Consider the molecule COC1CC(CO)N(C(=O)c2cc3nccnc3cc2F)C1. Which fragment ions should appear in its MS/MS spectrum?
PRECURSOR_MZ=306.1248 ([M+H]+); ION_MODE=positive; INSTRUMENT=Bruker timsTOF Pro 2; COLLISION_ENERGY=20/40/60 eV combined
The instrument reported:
strong (>30%): 147.0363 175.0315 306.1252
medium (5-30%): 100.0190 114.0921 120.0251 274.0993 288.1148
weak (<5%): 82.0662 127.0299 248.0835
Collision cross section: 167.1
